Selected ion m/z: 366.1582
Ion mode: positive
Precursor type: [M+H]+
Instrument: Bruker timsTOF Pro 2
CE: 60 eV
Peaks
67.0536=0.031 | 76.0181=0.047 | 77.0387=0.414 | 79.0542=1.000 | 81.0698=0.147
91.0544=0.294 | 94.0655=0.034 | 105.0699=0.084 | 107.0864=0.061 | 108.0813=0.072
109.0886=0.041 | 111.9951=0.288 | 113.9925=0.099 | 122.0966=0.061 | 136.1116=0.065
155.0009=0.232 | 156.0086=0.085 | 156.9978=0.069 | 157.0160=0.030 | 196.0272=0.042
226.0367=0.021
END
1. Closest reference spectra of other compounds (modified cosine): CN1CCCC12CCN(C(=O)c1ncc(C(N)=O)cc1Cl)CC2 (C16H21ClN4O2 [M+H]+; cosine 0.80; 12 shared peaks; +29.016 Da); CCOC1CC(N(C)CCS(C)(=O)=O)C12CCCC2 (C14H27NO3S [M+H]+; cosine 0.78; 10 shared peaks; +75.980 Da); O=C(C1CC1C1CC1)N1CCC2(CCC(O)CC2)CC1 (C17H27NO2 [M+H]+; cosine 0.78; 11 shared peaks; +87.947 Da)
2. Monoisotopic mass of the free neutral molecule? 365.1506
3. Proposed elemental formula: C18H24ClN3O3
4. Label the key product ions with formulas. 91.0544 C7H7+; 79.0542 C6H7+; 77.0387 C6H5+
5. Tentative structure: CCOC1CC(N(C)C(=O)c2ncc(C(N)=O)cc2Cl)C12CCCC2
6. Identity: 3-chloro-N2-{3-ethoxyspiro[3.4]octan-1-yl}-N2-methylpyridine-2,5-dicarboxamide
